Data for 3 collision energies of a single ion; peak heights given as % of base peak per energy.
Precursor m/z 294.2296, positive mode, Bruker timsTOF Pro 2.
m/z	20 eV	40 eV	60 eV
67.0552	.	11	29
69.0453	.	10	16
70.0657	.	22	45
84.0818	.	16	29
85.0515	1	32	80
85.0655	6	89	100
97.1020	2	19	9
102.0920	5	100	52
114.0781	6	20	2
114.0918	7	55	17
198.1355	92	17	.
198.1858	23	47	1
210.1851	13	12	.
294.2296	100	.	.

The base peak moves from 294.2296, C15H28N5O+, at the lowest energy to 85.0655, C5H9O+, at the highest.
{"adduct": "[M+H]+", "fragments": "210.1851 C13H24NO+, 198.1858 C12H24NO+, 198.1355 C8H16N5O+, 114.0918 C6H12NO+, 114.0781 C3H8N5+, 102.0920 C5H12NO+, 97.1020 C7H13+, 85.0655 C5H9O+", "formula": "C15H27N5O", "name": "4-methyl-N-[(2-methyl-2H-1,2,3,4-tetrazol-5-yl)methyl]-N-[(oxolan-2-yl)methyl]cyclohexan-1-amine", "smiles": "CC1CCC(N(Cc2nnn(C)n2)CC2CCCO2)CC1"}
